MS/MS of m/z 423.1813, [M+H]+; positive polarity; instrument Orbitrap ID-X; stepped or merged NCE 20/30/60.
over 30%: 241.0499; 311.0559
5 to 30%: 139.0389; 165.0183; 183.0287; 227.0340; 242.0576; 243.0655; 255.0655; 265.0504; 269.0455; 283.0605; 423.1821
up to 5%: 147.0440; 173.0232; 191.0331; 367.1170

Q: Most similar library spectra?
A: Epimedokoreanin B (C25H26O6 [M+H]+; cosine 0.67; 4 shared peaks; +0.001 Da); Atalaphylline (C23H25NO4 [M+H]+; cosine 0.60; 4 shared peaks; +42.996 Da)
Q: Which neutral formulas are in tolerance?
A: C12H32Cl2N8O2S (-1.4 ppm), C25H26O6 (+2.6 ppm), C19H28F2O8 (-2.8 ppm), C22H31Cl2F3 (-3.5 ppm), C17H28ClF5N2O2 (-4.6 ppm); 82 CHNOPSFCl formulas within 5 ppm
Q: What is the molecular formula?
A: C25H26O6
Q: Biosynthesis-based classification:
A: Shikimates and Phenylpropanoids / Flavonoids
Q: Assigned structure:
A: c1(CC=C(C)C)c(O)cc(O)c2c(=O)c(CC=C(C)C)c(-c3ccc(O)cc3O)oc12
Q: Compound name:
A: Mulberrin
